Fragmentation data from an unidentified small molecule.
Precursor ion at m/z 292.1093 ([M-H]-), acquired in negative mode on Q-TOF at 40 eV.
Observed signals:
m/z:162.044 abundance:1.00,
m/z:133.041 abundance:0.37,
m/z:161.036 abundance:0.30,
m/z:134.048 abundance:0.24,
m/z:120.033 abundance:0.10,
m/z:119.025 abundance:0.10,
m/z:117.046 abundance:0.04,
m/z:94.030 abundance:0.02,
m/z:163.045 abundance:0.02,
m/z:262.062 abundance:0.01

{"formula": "C17H15N3O2", "smiles": "CC(Nc1ccc2c(c1)OCC(=O)N2)c1cccc(C#N)c1"}
